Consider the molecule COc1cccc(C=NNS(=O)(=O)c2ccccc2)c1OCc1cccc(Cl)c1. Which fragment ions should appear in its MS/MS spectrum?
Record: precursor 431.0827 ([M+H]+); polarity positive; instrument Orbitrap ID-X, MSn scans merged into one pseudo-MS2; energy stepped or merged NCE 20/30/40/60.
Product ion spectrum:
m/z 63.0229, Int. 10 / m/z 66.0463, Int. 17 / m/z 89.0385, Int. 23 C7H5+ / m/z 90.0463, Int. 10 C7H6+ / m/z 94.0412, Int. 11 / m/z 98.9995, Int. 12 / m/z 105.0445, Int. 9 / m/z 122.0361, Int. 8 / m/z 125.0151, Int. 100 C7H6Cl+ / m/z 133.0395, Int. 9 C7H5N2O+ / m/z 137.0596, Int. 39 C8H9O2+ / m/z 165.0697, Int. 18 C13H9+ / m/z 261.0674, Int. 14 / m/z 289.0739, Int. 8 C15H14ClN2O2+ / m/z 290.0817, Int. 93 / m/z 431.0835, Int. 9 C21H20ClN2O4S+
